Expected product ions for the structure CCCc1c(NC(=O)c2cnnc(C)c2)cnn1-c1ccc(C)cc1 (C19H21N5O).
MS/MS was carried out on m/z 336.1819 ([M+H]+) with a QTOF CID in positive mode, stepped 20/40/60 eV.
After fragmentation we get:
High [>30%]: m/z 336.1829
Mid [5-30%]: m/z 91.0545; 118.0659; 160.1123; 187.1118
Low [<5%]: m/z 94.0533; 95.0606; 123.0557; 186.1034; 199.1226; 200.1199; 214.1343; 215.1418; 242.1295
CCS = 190.5
